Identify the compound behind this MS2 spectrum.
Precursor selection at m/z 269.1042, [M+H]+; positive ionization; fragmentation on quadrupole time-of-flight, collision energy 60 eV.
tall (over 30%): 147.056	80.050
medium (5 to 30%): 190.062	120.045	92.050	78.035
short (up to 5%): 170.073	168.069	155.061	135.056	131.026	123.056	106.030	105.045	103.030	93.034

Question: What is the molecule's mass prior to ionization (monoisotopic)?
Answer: 268.0960
Question: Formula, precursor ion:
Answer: C14H13N4O2+
Question: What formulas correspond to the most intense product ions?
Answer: 190.062 C9H8N3O2+; 147.056 C8H7N2O+; 106.030 C6H4NO+; 80.050 C5H6N+; 78.035 C5H4N+
Question: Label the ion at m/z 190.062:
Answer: C9H8N3O2+
Question: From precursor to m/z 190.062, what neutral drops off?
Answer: C5H5N
Question: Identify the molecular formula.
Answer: C14H12N4O2
Question: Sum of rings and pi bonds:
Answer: 11
Question: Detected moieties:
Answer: amide; pyridine; furan; pyrimidine
Question: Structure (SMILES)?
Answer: Cc1oc2ncnc(NC(=O)c3cccnc3)c2c1C
Question: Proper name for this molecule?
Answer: N-{5,6-dimethylfuro[2,3-d]pyrimidin-4-yl}pyridine-3-carboxamide
